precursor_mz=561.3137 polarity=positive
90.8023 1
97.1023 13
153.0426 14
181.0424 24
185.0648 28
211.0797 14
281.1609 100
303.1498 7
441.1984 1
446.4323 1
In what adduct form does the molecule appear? [2M+H]+
neutral_monoisotopic_mass: 280.1535
Neutral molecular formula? C13H20N4O3
In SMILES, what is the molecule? COC(=O)c1cn(CC(=O)N2C(C)CCCC2C)nn1
What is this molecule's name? methyl 1-[2-(2,6-dimethylpiperidin-1-yl)-2-oxoethyl]-1H-1,2,3-triazole-4-carboxylate
Which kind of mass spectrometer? Bruker timsTOF Pro 2
Which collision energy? 40 eV
CCS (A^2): 226.2
